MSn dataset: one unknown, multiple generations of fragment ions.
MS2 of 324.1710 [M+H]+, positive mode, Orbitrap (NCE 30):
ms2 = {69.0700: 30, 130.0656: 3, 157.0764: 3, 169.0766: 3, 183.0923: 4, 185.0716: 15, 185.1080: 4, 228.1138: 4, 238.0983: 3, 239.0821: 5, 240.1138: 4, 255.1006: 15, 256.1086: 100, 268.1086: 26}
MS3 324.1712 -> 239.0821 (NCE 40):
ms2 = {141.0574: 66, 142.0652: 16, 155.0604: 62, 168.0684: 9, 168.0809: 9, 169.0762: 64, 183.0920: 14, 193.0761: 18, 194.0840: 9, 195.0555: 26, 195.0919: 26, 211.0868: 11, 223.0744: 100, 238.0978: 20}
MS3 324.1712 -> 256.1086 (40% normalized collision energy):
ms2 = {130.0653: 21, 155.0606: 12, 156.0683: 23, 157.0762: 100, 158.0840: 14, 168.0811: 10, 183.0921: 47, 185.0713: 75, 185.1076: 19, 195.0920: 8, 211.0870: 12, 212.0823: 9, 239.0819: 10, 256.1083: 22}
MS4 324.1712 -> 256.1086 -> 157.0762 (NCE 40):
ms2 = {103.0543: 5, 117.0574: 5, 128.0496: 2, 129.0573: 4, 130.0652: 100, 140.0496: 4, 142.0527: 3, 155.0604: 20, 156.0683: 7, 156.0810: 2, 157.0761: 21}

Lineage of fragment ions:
C19H22N3O2+ -(C5H11N)-> C14H11N2O2+
C19H22N3O2+ -(C5H8)-> C14H14N3O2+ -(C4H5NO2)-> C10H9N2+
{"formula": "C19H21N3O2", "smiles": "C=CC(C)(C)c1[nH]c2ccccc2c1C=C1NC(=O)C(C)NC1=O", "name": "neoechinulin A", "main_family": "Trichocomaceae"}
